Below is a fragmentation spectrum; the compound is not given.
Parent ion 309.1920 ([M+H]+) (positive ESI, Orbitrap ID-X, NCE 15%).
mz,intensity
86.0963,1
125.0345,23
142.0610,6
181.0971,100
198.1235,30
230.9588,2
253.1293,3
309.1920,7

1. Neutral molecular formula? C15H24N4O3
2. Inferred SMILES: CC(C)(C)n1cc(CNC(=O)NCC2CCC2)c(=O)[nH]c1=O
